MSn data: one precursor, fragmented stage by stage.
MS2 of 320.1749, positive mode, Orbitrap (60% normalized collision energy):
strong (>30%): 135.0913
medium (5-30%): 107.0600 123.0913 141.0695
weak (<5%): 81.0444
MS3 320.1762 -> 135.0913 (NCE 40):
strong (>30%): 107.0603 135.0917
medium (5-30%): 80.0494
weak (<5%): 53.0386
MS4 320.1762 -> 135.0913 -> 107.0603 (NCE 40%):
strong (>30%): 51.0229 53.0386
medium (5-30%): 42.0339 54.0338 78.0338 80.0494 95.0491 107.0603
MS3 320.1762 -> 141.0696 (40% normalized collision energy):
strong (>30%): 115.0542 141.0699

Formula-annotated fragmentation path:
C20H22N3O+ -(C12H11NO)-> C8H11N2+ -(C2H4)-> C6H7N2+
C20H22N3O+ -(C9H13N3O)-> C11H9+
Q: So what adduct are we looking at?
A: [M+H]+
Q: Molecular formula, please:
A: C20H21N3O
Q: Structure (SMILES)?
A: O=C(Cc1cccc2ccccc12)NCc1cnn2c1CCCC2
